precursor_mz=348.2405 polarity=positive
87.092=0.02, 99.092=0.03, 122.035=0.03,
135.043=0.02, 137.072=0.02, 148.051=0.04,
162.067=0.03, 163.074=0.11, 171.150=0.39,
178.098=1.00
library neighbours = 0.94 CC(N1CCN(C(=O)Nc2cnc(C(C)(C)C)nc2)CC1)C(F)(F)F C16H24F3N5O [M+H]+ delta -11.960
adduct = [M+H]+
neutral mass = 347.2321
candidate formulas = C18H29N5O2 (+3.2 ppm), C18H37NOS2 (+4.5 ppm), C13H30ClN9 (+5.6 ppm); 12 CHNOPSFCl formulas within 10 ppm
formula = C18H29N5O2
smiles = CC(C)(C)c1ncc(NC(=O)N2CCN(C3CCOCC3)CC2)cn1
instrument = Bruker timsTOF Pro 2
collision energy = stepped 20/40/60 eV
ccs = 201.0
